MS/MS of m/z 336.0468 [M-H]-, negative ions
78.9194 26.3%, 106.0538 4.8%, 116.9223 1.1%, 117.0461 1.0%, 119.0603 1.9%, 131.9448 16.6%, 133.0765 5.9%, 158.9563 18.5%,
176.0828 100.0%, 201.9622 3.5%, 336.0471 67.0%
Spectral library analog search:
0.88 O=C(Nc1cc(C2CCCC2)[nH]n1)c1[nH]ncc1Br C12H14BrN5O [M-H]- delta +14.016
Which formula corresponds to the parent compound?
C13H16BrN5O
Q: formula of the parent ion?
C13H15BrN5O-
Neutral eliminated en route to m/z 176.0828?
C4H5BrN2
Proposed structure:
Cn1ncc(Br)c1C(=O)N1CCCCC1c1ncc[nH]1
MS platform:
Bruker timsTOF Pro 2
Collision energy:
20/40/60 eV combined
CCS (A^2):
163.8
